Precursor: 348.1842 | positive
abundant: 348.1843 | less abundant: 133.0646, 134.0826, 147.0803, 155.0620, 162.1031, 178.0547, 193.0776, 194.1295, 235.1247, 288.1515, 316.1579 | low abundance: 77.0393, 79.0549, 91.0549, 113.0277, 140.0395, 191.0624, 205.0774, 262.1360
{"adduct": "[M+H]+", "formula": "C17H22FN5O2", "precursor_ion": "C17H23FN5O2+", "fragments": "316.1579 C16H19FN5O+; 235.1247 C13H16FN2O+; 193.0776 C10H10FN2O+; 162.1031 C9H12N3+; 155.0620 C7H8FN2O+", "smiles": "COCc1n[nH]c(C2CN(c3nc(OC)ccc3F)CC2C2CC2)n1", "instrument": "Bruker timsTOF Pro 2", "collision_energy": "20/40/60 eV combined"}
